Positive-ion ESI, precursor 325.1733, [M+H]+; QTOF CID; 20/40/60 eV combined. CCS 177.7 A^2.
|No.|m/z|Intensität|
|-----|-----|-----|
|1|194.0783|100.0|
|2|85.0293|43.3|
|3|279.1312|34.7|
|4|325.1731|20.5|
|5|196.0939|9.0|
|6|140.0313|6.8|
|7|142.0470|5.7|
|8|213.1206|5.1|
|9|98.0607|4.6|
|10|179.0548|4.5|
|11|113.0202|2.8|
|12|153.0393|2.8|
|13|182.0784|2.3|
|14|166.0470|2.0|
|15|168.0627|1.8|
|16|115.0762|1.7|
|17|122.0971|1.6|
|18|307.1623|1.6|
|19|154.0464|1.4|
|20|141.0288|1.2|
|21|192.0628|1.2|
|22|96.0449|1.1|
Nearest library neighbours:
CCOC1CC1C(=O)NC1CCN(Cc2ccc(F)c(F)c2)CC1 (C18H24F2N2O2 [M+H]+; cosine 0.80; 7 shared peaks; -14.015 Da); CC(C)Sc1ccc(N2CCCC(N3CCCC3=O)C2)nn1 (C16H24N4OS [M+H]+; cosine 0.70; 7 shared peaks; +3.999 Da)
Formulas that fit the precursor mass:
C12H28N4O2S2 (+2.0 ppm), C16H27ClF2O2 (-2.3 ppm), C17H22F2N2O2 (+3.4 ppm), C14H26F2N2O2S (-7.0 ppm), C12H20F4N6 (-7.8 ppm); 32 CHNOPSFCl formulas within 10 ppm
Formula:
C17H22F2N2O2
Assign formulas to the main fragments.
279.1312 C15H17F2N2O+, 194.0783 C11H10F2N+, 85.0293 C4H5O2+
What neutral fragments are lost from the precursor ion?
C2H6O (ethanol) to 279.1312
Substructures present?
amide, aniline nitrogen, benzene ring, pyrrolidine, aryl fluoride
Annotated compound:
N-{[1-(3,4-difluorophenyl)pyrrolidin-3-yl]methyl}-2-ethoxycyclopropane-1-carboxamide
SMILES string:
C(C)OC1CC1C(=O)NCC1CCN(c2ccc(F)c(F)c2)C1
